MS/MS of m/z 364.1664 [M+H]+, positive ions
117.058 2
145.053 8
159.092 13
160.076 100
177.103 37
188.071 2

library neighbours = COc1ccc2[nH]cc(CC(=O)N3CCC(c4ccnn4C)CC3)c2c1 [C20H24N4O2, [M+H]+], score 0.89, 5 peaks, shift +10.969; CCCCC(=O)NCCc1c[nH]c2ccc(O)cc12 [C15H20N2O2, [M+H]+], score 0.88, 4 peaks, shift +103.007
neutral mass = 363.1583
formula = C21H21N3O3
fragments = 177.103 C10H13N2O+, 160.076 C10H10NO+, 159.092 C10H11N2+, 145.053 C9H7NO+
smiles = COc1ccc2[nH]cc(CC(=O)Nc3ccccc3N3CCCC3=O)c2c1
instrument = Bruker timsTOF Pro 2
collision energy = 40 eV
ccs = 180.5
